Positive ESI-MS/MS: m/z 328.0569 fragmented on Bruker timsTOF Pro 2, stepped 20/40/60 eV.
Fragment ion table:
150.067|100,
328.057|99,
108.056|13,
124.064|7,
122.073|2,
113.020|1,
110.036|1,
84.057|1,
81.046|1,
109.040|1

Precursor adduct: [M+H]+. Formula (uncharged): C13H11F2N3O3S. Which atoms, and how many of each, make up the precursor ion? C13H12F2N3O3S+. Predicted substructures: sulfonamide; benzene ring; pyrimidine; aryl fluoride. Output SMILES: Cc1cc(=O)n2c(n1)N(S(=O)(=O)c1cc(F)cc(F)c1)CC2.
